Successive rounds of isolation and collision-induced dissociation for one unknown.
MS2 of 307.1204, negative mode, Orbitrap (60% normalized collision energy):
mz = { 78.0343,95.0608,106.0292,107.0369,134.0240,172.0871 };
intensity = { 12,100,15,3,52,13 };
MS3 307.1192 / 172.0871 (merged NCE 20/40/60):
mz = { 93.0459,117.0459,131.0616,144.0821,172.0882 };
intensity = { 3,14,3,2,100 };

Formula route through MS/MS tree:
C17H15N4O2-, minus C7H5NO2 gives C10H10N3-
By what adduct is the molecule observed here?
[M-H]-
What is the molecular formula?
C17H16N4O2
Tentative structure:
Cc1cc(C)n(-c2ccc(C(=O)Nc3ccc(O)cc3)cn2)n1
Name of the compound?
6-(3,5-DIMETHYL-1H-PYRAZOL-1-YL)-N-(4-HYDROXYPHENYL)PYRIDINE-3-CARBOXAMIDE
